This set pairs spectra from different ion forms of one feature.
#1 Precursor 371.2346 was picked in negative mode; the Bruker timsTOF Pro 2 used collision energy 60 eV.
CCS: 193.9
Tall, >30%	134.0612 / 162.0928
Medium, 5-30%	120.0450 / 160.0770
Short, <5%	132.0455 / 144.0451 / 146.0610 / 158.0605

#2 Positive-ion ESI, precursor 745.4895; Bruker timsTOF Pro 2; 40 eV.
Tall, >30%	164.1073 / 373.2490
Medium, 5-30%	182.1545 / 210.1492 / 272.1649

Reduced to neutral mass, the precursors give 372.2419 from 371.2346 as [M-H]-; 372.2411 from 745.4895 as [2M+H]+.
Question: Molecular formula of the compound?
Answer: C22H32N2O3
Question: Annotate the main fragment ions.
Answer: from the [M-H]- precursor, 162.0928 C10H12NO-, 160.0770 C10H10NO-, 134.0612 C8H8NO-, 132.0455 C8H6NO-, 120.0450 C7H6NO-
Question: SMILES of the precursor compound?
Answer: CC1CCN(C(=O)C2CCC(NC(=O)C(C)(C)C)CC2)c2c(O)cccc21
